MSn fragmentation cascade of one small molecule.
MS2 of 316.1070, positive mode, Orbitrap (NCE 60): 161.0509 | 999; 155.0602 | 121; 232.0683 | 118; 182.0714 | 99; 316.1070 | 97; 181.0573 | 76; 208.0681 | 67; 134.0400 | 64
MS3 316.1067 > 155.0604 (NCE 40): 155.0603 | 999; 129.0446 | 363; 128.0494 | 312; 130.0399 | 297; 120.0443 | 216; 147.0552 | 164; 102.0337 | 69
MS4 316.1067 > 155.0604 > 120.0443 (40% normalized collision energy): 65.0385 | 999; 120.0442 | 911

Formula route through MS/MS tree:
C14H14F4N3O+ -(C4H7F4NO)-> C10H7N2+
Question: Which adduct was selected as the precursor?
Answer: [M+H]+
Question: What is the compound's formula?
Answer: C14H13F4N3O
Question: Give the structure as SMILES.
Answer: c1ccc2c(N3CCOC(C(F)F)C3)nc(C(F)F)nc2c1
